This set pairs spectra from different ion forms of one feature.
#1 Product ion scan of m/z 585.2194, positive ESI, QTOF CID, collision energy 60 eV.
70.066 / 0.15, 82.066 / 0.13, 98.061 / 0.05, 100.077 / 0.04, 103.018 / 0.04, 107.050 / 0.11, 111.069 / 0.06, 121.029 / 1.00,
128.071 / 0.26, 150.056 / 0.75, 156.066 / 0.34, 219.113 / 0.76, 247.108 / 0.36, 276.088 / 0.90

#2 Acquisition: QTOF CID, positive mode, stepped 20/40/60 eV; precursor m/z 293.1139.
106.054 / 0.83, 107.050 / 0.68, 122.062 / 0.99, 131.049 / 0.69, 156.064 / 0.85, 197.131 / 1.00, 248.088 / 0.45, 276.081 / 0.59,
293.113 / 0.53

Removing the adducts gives 292.1061 from 585.2194 as [2M+H]+; 292.1066 from 293.1139 as [M+H]+.
formula	C14H16N2O5
fragments	from the [M+H]+ precursor, 122.062 C7H8NO+; 107.050 C7H7O+
smiles	NC(=O)c1ccc(OCC(=O)N2CCCC2C(=O)O)cc1
